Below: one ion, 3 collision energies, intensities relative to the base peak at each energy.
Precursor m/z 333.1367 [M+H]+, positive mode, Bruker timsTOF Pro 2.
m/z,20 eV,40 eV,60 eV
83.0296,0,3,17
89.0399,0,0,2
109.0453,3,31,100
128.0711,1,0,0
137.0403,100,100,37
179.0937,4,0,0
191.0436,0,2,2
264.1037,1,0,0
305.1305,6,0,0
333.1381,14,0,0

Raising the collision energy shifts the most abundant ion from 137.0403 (C8H6FO+) to 109.0453 (C7H6F+).
FRAGMENTS	137.0403 C8H6FO+; 109.0453 C7H6F+
FORMULA	C16H17FN4O3
SMILES	C1C(C(=O)O)CC(n2ccnn2)C1NC(=O)c1ccc(F)cc1C
